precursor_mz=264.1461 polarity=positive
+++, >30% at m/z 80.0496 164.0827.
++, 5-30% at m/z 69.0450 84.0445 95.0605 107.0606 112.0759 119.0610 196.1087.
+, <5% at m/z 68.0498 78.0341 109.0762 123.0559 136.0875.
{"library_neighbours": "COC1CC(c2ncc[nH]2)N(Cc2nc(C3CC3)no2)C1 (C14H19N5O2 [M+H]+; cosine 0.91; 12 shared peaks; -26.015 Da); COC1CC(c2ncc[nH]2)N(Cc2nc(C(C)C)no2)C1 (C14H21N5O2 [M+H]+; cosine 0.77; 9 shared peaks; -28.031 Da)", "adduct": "[M+H]+", "candidate_formulas": "C9H18FN5O3 (-2.1 ppm), C12H17N5O2 (+2.3 ppm), C12H25NOS2 (+4.1 ppm), C11H22ClN3O2 (-4.7 ppm); 8 CHNOPSFCl formulas within 10 ppm", "formula": "C12H17N5O2", "groups": "methoxy, tertiary amine, pyrrolidine, imidazole", "smiles": "COC1CC(c2ncc[nH]2)N(Cc2nc(C)no2)C1", "instrument": "Bruker timsTOF Pro 2", "collision_energy": "40 eV", "ccs": "155.6"}
